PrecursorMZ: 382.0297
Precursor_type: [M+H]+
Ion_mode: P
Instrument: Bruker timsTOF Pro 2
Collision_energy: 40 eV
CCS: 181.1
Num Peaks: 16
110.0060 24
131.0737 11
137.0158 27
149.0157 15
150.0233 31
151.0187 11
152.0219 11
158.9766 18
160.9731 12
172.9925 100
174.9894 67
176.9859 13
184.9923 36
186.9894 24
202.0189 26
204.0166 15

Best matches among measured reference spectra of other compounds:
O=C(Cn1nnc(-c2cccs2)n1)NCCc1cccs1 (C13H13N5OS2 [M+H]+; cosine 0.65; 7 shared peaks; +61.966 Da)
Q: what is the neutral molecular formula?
C15H13Cl2N5OS
What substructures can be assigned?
amide; benzene ring; thiophene; aryl chloride
Any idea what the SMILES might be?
O=C(Cn1nnc(-c2cccs2)n1)NCCc1ccc(Cl)cc1Cl
